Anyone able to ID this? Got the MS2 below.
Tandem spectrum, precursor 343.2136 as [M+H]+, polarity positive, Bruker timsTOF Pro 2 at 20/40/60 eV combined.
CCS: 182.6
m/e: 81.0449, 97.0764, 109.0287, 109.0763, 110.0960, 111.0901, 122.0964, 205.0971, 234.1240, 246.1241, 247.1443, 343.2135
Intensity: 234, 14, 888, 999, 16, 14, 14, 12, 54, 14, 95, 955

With [M+H]+ as the ion type, we get M = 343.2136 - 1.0073 = 342.2063.
Neutral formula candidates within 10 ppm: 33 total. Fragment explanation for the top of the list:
C19H26N4O2 +2.2 ppm, 100%
C17H31N2O3P -2.6 ppm, 95%
C14H27ClN8 +4.7 ppm, 100%
C12H23FN10O +6.7 ppm, 100%
Both C19H26N4O2 and C14H27ClN8 annotate the same product ions, yet the formula is C19H26N4O2 (+2.2 ppm, RDBE 9).
So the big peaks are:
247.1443 C14H19N2O2+, loss of C5H8N2
234.1240 C12H16N3O2+, loss of C7H11N
109.0763 C6H9N2+, loss of C13H18N2O2
109.0287 C6H5O2+, loss of C13H22N4
81.0449 C4H5N2+, loss of C15H22N2O2
ID: CCn1ccnc1CN(C(=O)c1ccoc1C)C1CC12CCNCC2  FORMULA: C19H26N4O2
Be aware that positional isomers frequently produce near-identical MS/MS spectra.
